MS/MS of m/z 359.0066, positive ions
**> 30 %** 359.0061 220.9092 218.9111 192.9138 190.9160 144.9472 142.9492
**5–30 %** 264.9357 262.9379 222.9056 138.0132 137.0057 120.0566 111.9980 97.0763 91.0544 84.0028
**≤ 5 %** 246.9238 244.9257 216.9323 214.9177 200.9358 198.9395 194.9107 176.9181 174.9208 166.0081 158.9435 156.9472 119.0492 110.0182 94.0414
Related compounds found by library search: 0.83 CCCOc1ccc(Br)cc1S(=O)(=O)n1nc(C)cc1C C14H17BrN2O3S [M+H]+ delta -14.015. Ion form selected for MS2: [M+H]+. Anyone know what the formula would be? C13H15BrN2O3S. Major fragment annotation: 218.9111 C6H4BrO2S+; 190.9160 C5H4BrOS+; 142.9492 C5H4Br+; 138.0132 C7H6OS+; 91.0544 C7H7+. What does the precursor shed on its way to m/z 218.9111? C7H12N2O. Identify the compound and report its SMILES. CCOc1ccc(Br)cc1S(=O)(=O)n1nc(C)cc1C. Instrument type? Bruker timsTOF Pro 2. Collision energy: stepped 20/40/60 eV. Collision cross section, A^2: 165.3.
